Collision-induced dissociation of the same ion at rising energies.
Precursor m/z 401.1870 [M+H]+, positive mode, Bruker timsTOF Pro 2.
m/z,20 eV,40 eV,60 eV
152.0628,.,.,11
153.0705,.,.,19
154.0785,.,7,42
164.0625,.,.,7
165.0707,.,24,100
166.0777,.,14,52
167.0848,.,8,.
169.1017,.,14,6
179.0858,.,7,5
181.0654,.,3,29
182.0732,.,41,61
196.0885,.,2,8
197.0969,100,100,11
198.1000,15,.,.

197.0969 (C14H13O+) is most intense at low collision energy but is overtaken by 165.0707 (C13H9+) at high collision energy.
Fragments: 197.0969 C14H13O+, 182.0732 C13H10O+, 181.0654 C13H9O+, 169.1017 C13H13+, 166.0777 C13H10+, 165.0707 C13H9+, 154.0785 C12H10+, 153.0705 C12H9+
Formula: C25H24N2O3
Smiles: O=C1CCc2cc(C(=O)NC(c3ccccc3)c3cccc(OC)c3)ccc2N1C
